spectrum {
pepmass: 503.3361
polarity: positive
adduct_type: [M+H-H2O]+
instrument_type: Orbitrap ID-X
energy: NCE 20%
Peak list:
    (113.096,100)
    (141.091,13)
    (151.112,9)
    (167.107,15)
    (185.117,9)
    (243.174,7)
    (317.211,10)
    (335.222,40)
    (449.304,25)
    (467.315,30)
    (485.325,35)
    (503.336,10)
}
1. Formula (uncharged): C30H48O7
2. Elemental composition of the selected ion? C30H47O6+
3. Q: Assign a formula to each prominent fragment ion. 485.325 C30H45O5+; 335.222 C20H31O4+; 113.096 C7H13O+
4. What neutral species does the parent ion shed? H2O (water) to 485.325
5. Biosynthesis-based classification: Terpenoids > Triterpenoids > Cucurbitane triterpenoids
6. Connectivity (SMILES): OC1C(O)CC2C(=CCC3C2(C)C(=O)CC2(C)C(C(C)(O)C(=O)CCC(C)(C)O)C(O)CC32C)C1(C)C
7. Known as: Cucurbitacin IIb
